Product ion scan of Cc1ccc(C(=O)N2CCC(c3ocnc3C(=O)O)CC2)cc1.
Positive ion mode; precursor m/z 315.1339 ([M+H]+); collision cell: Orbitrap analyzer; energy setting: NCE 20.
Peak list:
over 30%:
119.049
5 to 30%:
243.149 271.144 315.134
up to 5%:
179.082 253.133
